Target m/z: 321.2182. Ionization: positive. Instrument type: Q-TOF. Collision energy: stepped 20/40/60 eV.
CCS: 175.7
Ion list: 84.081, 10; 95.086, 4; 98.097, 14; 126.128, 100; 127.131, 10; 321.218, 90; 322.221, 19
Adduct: [M+H]+
Formula: C18H28N2O3
Smiles: CCC1CCCCN1CC(=O)NCCOc1ccccc1OC
Name: 2-(2-ethylpiperidin-1-yl)-N-[2-(2-methoxyphenoxy)ethyl]acetamide
